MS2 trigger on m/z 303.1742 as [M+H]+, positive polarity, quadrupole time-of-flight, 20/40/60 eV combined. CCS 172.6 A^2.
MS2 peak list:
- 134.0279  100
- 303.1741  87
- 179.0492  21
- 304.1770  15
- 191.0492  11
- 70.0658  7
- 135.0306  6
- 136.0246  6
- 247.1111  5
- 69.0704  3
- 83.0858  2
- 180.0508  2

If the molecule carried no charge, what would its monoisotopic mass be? 302.1664. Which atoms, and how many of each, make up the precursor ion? C14H27N2O3S+. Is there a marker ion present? 70.0658 = pyrrolinium (proline/pyrrolidine immonium). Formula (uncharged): C14H26N2O3S. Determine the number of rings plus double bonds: 3. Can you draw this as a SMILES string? C1CCS(=O)(=O)N1CC(=O)N1CCCC1CC(C)(C)C.
